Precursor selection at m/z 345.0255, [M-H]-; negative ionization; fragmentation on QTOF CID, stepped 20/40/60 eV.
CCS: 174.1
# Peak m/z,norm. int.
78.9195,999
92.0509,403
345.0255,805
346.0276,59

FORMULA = C16H15BrN2O2
DIAGNOSTIC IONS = 78.9195 = bromide
NAME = 2-[(5-bromo-1,2,3,4-tetrahydroisoquinolin-2-yl)methyl]pyridine-3-carboxylic acid
SMILES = O=C(O)c1cccnc1CN1CCc2c(Br)cccc2C1
